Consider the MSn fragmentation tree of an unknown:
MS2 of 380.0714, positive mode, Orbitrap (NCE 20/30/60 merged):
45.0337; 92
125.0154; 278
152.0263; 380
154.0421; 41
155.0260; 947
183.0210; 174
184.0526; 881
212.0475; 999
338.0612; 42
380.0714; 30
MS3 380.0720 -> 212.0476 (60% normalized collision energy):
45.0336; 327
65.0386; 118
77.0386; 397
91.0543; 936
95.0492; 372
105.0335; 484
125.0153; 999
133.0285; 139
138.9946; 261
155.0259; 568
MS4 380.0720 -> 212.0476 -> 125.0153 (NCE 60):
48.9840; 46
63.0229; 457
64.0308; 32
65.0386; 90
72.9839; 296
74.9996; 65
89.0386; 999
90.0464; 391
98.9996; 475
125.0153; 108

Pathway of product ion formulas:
C18H19ClNO4S+ -(C8H8O2S)-> C10H11ClNO2+ -(C3H5NO2)-> C7H6Cl+
adduct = [M+H]+
formula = C18H18ClNO4S
name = vicagrel
smiles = COC(=O)C(c1ccccc1Cl)N1CCc2sc(OC(C)=O)cc2C1
